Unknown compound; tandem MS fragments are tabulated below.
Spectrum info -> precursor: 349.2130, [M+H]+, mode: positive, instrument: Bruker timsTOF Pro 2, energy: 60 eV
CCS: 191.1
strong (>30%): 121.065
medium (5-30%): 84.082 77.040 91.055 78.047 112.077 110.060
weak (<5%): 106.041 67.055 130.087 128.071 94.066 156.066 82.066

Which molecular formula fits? C19H28N2O4. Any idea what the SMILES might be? COc1ccc(CNC(=O)N2CCC(C(=O)OC(C)(C)C)CC2)cc1.
